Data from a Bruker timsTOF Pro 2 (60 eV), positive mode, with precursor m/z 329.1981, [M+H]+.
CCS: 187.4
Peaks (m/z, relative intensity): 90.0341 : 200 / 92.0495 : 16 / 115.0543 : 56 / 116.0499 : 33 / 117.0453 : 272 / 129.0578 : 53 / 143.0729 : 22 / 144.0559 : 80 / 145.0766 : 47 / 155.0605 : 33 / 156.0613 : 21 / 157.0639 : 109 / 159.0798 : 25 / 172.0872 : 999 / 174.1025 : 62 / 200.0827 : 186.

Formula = C18H24N4O2
Smiles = CCc1nc(-c2ccc(C(=O)NCC3(C)CCCCO3)cc2)n[nH]1
